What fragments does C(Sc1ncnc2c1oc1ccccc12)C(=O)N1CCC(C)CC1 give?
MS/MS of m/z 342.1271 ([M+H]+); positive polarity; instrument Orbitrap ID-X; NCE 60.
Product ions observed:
s (over 30%): m/z 98.096 215.028
m (5 to 30%): m/z 56.049 70.065 112.112 171.055 175.009 243.022
